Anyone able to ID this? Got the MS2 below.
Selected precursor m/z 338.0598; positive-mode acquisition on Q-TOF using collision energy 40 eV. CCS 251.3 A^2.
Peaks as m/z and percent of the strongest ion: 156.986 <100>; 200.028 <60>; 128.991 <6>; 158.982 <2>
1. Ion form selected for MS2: [M+H]+
2. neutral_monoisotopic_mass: 337.0517
3. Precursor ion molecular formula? C16H14ClFNO4+
4. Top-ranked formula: C16H13ClFNO4
5. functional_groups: amide, benzene ring, aryl fluoride, aryl chloride
6. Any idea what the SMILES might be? C1Oc2ccc(OCCNC(=O)c3ccc(F)cc3Cl)cc2O1
7. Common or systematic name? N-[2-(1,3-dioxaindan-5-yloxy)ethyl]-2-chloro-4-fluorobenzamide
